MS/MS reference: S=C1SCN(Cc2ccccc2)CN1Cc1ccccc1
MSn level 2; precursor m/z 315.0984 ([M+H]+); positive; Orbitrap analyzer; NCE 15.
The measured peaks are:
91.054=25 | 120.081=100 | 166.069=29 | 196.025=19 | 315.099=2
